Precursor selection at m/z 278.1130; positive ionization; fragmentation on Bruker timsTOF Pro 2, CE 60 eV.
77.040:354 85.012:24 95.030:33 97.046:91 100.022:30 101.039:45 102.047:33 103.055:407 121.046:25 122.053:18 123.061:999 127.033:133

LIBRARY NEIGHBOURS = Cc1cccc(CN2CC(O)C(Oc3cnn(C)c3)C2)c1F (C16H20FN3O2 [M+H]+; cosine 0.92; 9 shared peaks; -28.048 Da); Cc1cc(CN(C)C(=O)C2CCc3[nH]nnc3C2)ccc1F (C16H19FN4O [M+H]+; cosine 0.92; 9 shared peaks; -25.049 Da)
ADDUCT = [M+H]+
CANDIDATE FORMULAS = C14H16FN3S (+3.0 ppm), C13H21ClFNS (-3.6 ppm), C8H18F3N3O2S (-5.3 ppm), C14H11N7 (-6.7 ppm), C16H17ClFN (+8.5 ppm); 22 CHNOPSFCl formulas within 10 ppm
FORMULA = C14H16FN3S
PRECURSOR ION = C14H17FN3S+
SMILES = c1(CNCc2nnc(C3CC3)s2)ccc(C)c(F)c1
NAME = [(5-cyclopropyl-1,3,4-thiadiazol-2-yl)methyl][(3-fluoro-4-methylphenyl)methyl]amine
